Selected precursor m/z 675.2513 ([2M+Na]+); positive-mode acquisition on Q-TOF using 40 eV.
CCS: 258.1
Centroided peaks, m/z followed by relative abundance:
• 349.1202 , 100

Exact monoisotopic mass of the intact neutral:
326.1300
Formula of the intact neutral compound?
C15H22N2O4S
